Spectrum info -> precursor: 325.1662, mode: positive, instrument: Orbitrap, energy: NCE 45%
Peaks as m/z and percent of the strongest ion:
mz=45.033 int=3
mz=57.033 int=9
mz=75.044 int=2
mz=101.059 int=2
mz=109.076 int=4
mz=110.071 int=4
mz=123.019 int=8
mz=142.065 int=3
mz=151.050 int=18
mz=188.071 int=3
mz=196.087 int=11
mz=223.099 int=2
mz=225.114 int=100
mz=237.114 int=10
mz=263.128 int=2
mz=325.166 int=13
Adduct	[M+H]+
Formula	C18H20N4O2
Smiles	CN(CC1COCCO1)c1cc(-c2ccccc2)nc2ccnn12
Name	N-[(1,4-dioxan-2-yl)methyl]-N-methyl-5-phenylpyrazolo[1,5-a]pyrimidin-7-amine
